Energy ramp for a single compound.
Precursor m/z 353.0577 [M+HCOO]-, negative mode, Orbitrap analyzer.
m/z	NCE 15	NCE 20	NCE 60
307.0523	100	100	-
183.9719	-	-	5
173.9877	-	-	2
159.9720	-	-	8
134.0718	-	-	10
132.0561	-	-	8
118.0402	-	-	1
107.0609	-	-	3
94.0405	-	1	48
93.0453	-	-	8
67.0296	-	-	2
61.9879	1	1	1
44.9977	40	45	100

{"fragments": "307.0523 C14H13Cl2N4-; 134.0718 C7H8N3-; 94.0405 C4H4N3-", "formula": "C14H14Cl2N4", "smiles": "Clc1ccc(N2CCC(Nc3cnccn3)C2)cc1Cl"}
